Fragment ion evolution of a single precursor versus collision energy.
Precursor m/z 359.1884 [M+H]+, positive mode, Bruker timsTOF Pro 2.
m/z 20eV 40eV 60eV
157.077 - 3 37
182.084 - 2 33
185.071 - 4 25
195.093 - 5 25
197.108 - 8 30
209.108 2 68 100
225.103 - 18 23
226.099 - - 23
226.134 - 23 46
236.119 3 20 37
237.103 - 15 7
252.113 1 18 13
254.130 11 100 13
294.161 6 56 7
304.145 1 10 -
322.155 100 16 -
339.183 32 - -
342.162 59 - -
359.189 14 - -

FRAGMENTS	342.162 C19H21FN3O2+; 339.183 C19H23N4O2+; 322.155 C19H20N3O2+; 304.145 C19H18N3O+; 252.113 C15H14N3O+; 237.103 C15H13N2O+; 236.119 C12H15FN3O+; 226.134 C14H16N3+
FORMULA	C19H23FN4O2
SMILES	CC(C)(F)C(=O)N1CCCC(c2nn(-c3ccccc3)cc2C(N)=O)C1
